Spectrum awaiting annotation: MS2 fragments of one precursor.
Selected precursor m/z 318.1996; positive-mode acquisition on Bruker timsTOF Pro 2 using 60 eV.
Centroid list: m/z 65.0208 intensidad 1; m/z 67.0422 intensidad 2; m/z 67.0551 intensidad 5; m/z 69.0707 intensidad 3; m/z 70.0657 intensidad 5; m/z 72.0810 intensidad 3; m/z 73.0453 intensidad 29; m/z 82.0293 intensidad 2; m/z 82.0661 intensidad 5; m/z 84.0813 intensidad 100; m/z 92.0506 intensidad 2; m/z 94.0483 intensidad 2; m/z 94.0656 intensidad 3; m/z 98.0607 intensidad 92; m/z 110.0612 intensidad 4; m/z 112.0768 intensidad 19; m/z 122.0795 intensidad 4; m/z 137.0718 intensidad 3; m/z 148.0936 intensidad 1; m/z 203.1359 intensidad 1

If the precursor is [M+H]+, then M = 318.1996 - 1.0073 = 317.1923 Da.
Of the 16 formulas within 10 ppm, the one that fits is C15H25F2N3O2 (+2.6 ppm, RDBE 4).
Can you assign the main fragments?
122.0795 C5H10F2N+, loss of C10H16N2O2
112.0768 C6H10NO+, loss of C9H16F2N2O
98.0607 C5H8NO+, loss of C10H18F2N2O
94.0656 C6H8N+, loss of C9H18F2N2O2
84.0813 C5H10N+, loss of C10H16F2N2O2; tetrahydropyridinium (piperidine type)
82.0661 C5H8N+, loss of C10H18F2N2O2
73.0453 C4H6F+, loss of C11H20FN3O2
70.0657 C4H8N+, loss of C11H18F2N2O2; pyrrolinium (proline/pyrrolidine immonium)
67.0551 C5H7+, loss of C10H19F2N3O2
Possible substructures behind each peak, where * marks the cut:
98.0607 *C(=O)N1CCCC1
84.0813 *C1CCCN(*)C1
82.0661 *C1CCCN(*)C1
70.0657 *N1CCCC1
The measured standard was N-(1,1-difluorobutan-2-yl)-1-(pyrrolidine-1-carbonyl)piperidine-3-carboxamide (C15H25F2N3O2), SMILES CCC(NC(=O)C1CCCN(C(=O)N2CCCC2)C1)C(F)F.
